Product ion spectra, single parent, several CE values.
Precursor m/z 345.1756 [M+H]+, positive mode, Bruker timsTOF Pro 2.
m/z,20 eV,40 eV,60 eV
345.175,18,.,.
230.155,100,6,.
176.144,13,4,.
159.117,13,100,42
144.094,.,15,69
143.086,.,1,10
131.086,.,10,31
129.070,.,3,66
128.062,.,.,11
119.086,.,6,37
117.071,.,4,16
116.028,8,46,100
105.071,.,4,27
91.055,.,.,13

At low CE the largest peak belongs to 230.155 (C15H20NO+); by high CE, 116.028 (C3H6N3S+) is largest.
{"fragments": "230.155 C15H20NO+, 176.144 C12H18N+, 159.117 C12H15+, 144.094 C11H12+, 143.086 C11H11+, 131.086 C10H11+, 129.070 C10H9+, 128.062 C10H8+", "formula": "C18H24N4OS", "smiles": "Cc1cc(C)cc(C2CCCN2C(=O)CCSc2nnc(C)[nH]2)c1"}
